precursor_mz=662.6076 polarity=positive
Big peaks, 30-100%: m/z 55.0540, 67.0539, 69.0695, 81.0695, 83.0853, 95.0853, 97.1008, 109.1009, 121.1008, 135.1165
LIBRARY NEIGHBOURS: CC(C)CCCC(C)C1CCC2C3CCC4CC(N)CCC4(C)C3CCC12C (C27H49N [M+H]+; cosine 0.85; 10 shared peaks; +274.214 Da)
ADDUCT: [M]+
FORMULA: C42H80NO4+
FRAGMENTS: 135.1165 C10H15+, 121.1008 C9H13+, 95.0853 C7H11+, 83.0853 C6H11+, 81.0695 C6H9+, 69.0695 C5H9+, 67.0539 C5H7+, 55.0540 C4H7+
SMILES: C[N+](C)(C)CC(COC(=O)CCCCCCCC=CCCCCCCCC)OC(=O)CCCCCCCC=CCCCCCCCC
INSTRUMENT: Orbitrap ID-X
COLLISION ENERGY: stepped or merged NCE 20/45/60
